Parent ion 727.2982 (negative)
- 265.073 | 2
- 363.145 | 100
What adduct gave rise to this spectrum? [2M-H]-
What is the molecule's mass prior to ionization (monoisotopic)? 364.1535
Which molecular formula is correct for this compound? C20H20N4O3
Deduce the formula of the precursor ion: C40H39N8O6-
What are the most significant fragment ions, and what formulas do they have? 363.145 C20H19N4O3-
Identify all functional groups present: amide; benzene ring; pyridine; imidazole
Structure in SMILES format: O=C(c1cnc2[nH]c(=O)[nH]c2c1)N1CC2(CCOCC2)C1c1ccccc1
Instrument: Bruker timsTOF Pro 2
Collision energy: 40 eV
Collision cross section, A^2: 277.4
